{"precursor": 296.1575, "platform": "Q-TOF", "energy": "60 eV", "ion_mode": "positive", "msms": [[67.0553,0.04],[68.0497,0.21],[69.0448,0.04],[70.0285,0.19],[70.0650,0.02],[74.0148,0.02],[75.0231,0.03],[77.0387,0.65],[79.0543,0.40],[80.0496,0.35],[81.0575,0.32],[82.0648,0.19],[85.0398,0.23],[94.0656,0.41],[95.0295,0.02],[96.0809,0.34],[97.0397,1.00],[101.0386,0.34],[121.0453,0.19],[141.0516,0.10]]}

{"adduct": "[M+H]+", "precursor_ion": "C15H20F2N3O+", "fragments": "97.0397 C4H5N2O+, 94.0656 C6H8N+, 77.0387 C6H5+", "formula": "C15H19F2N3O", "groups": "primary amine, urea, benzene ring, pyrrolidine, aryl fluoride", "smiles": "NC12CCC1CN(C(=O)NCCc1ccc(F)cc1F)C2"}
